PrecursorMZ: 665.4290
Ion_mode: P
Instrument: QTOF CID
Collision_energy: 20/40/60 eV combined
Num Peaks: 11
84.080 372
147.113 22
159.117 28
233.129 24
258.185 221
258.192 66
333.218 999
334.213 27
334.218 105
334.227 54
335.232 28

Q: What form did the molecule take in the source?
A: [2M+H]+
Q: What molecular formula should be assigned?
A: C19H28N2O3
Q: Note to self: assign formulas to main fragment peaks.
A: 333.218 C19H29N2O3+, 258.185 C17H24NO+, 84.080 C5H10N+
Q: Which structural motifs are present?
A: carboxylic acid; amide; secondary amine; benzene ring; pyrrolidine
Q: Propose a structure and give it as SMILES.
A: c1cc(CCCC)ccc1CC(=O)N1CCC(C)(NCC(=O)O)C1
